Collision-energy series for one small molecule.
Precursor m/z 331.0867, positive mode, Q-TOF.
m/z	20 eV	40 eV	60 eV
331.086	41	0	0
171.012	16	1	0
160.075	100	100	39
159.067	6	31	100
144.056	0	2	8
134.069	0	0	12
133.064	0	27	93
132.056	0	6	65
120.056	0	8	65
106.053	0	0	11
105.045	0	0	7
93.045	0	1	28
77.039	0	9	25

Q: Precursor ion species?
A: [M+H]+
Q: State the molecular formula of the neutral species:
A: C15H14N4O3S
Q: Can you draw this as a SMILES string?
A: COc1ccccc1S(=O)(=O)Nc1cccnc1-n1cccn1
